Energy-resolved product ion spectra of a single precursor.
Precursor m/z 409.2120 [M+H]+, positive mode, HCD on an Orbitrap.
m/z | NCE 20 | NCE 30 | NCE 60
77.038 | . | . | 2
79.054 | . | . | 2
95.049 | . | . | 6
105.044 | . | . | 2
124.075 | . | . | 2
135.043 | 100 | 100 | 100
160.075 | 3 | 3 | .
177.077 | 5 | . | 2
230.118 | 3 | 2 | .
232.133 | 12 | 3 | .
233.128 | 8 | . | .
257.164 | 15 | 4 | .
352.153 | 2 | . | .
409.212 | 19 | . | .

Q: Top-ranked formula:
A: C24H28N2O4
Q: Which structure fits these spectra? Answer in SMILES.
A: COc1ccccc1C(=O)N1CCC(COc2ccccc2C(=O)NC2CC2)CC1
